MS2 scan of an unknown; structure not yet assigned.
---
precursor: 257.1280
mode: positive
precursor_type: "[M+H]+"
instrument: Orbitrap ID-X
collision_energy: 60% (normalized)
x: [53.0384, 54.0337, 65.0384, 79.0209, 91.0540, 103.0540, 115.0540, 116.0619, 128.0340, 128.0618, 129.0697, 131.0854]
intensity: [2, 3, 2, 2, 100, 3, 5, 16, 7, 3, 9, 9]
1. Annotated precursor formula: C15H17N2O2+
2. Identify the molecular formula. C15H16N2O2
3. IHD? 9
4. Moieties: amide; benzene ring
5. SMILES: Cc1nc(C(=O)NC2CC(c3ccccc3)C2)co1
